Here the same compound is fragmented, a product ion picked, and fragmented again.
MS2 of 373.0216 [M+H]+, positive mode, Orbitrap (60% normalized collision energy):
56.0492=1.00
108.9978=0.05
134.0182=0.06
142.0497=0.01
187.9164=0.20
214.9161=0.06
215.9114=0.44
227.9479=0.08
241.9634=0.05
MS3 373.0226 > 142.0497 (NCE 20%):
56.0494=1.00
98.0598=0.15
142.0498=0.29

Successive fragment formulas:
C14H18BrN2O3S+ -(C8H10BrNS)-> C6H8NO3+
1. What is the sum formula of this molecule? C14H17BrN2O3S
2. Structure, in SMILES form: CC1=C(C(=O)OC(C)C)C(c2ccc(Br)s2)NC(=O)N1C
